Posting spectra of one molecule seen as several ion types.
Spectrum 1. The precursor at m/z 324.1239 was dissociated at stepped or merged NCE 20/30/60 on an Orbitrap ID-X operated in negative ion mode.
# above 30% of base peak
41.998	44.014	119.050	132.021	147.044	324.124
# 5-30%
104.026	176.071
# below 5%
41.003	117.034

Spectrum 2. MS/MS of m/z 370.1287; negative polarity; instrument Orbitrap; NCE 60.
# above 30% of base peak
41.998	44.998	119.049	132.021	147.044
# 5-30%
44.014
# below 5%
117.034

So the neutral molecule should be 325.1312 from 324.1239 as [M-H]-; 325.1305 from 370.1287 as [M+HCOO]-.
1. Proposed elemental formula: C19H19NO4
2. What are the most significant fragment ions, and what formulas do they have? from the [M-H]- precursor, 147.044 C9H7O2-; 132.021 C8H4O2-; 119.050 C8H7O-; 44.014 CH2NO-; 41.998 CNO-
3. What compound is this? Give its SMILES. COc1cccc2cc(C(=O)NCCC(O)c3ccccc3)oc12
